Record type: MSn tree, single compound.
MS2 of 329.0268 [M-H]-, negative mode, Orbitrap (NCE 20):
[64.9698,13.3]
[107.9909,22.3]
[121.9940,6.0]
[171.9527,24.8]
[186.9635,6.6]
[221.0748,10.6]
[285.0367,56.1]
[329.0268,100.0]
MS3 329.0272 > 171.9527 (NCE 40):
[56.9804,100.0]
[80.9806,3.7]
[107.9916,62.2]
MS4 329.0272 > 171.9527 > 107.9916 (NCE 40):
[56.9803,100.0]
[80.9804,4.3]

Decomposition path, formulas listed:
C12H13N2O5S2- -(C7H11NO3)-> C5H2NO2S2- -(O2S)-> C5H2NS-
1. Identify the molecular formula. C12H14N2O5S2
2. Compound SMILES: COC1(C(=O)O)CCN(S(=O)(=O)c2ccc(C#N)s2)CC1
